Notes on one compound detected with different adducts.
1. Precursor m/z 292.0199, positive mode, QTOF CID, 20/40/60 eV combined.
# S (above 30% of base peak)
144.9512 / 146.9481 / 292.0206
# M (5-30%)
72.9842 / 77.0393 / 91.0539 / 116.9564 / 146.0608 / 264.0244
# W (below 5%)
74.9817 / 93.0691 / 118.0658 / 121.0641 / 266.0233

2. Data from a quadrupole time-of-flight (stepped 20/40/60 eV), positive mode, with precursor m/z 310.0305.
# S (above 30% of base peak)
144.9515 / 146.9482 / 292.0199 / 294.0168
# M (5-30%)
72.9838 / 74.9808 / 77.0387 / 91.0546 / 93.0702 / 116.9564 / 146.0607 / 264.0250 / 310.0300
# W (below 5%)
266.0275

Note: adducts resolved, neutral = 309.0232 from 292.0199 as [M+H-H2O]+; 309.0232 from 310.0305 as [M+H]+.
FORMULA	C14H12ClNO3S
FRAGMENTS	from the [M+H]+ precursor, 292.0199 C14H11ClNO2S+, 264.0250 C13H11ClNOS+, 146.0607 C9H8NO+, 144.9515 C5H2ClOS+, 116.9564 C4H2ClS+
SMILES	Cc1cc(NC(=O)c2ccc(Cl)s2)cc(C(=O)O)c1C
